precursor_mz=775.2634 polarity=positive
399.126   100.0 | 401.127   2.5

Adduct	[2M+Na]+
Formula	C18H21FN4O2S
Precursor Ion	C36H42F2N8NaO4S2+
Instrument	Bruker timsTOF Pro 2
Collision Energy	40 eV
Ccs	258.4
